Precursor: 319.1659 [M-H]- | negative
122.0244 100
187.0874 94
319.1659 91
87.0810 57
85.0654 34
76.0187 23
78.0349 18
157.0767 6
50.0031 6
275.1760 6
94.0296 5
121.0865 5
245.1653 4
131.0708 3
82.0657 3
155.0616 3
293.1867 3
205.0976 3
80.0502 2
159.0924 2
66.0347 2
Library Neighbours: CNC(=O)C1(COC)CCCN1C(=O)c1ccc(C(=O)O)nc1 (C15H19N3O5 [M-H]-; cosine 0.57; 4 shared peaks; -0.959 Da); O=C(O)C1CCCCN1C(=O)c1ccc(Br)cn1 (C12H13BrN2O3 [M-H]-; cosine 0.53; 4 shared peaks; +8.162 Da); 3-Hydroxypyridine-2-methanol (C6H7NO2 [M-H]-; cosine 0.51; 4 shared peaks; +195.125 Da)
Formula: C17H24N2O4
Groups: carboxylic acid; amide; pyridine; piperidine
Smiles: CC(C)CCOC1CCN(C(=O)c2ccc(C(=O)O)cn2)CC1
Instrument: Orbitrap ID-X, MSn scans merged into one pseudo-MS2
Collision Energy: stepped or merged NCE 20/30/40/60
